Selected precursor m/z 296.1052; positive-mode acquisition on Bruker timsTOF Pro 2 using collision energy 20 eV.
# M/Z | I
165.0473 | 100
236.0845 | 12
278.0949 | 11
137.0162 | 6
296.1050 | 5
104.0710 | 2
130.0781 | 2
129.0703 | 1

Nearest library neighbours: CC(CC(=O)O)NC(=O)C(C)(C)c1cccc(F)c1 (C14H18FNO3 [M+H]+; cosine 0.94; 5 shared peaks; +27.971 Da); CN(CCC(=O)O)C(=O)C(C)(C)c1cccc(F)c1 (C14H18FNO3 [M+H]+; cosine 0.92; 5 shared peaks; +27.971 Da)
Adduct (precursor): [M+H]+
Provide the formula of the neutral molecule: C15H18ClNO3
Neutral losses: H2O (water) to 278.0949, C2H4O2 (acetic acid) to 236.0845
Candidate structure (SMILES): C1CC(C(=O)NC(C)CC(=O)O)(c2ccc(Cl)cc2)C1
Which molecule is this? 3-{[1-(4-chlorophenyl)cyclobutyl]formamido}butanoic acid
